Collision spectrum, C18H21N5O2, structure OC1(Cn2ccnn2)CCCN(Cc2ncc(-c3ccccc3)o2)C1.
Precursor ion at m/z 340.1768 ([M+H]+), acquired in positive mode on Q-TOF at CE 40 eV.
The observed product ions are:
77.039,3
84.081,3
96.081,10
98.060,4
99.068,3
103.054,100
105.033,3
110.096,3
112.076,4
126.092,8
158.060,45
167.119,2
195.124,20
CCS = 179.1
